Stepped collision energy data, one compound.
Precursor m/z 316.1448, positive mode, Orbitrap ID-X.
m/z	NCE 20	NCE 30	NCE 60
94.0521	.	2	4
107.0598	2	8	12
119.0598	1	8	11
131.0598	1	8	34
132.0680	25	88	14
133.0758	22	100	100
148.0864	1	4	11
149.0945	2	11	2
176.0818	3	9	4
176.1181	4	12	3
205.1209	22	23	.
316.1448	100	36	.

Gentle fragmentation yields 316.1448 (C17H19FN3O2+) as the main ion, while stronger fragmentation makes 133.0758 (C8H9N2+) the main ion.
{"adduct": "[M+H]+", "fragments": "205.1209 C11H15N3O+; 176.1181 C10H14N3+; 149.0945 C8H11N3+; 148.0864 C8H10N3+; 133.0758 C8H9N2+; 132.0680 C8H8N2+; 131.0598 C8H7N2+; 119.0598 C7H7N2+", "formula": "C17H18FN3O2", "name": "2-(2-fluorophenoxy)-N-[1-(pyridin-2-yl)azetidin-3-yl]propanamide", "smiles": "c1ccc(OC(C)C(=O)NC2CN(c3ccccn3)C2)c(F)c1"}
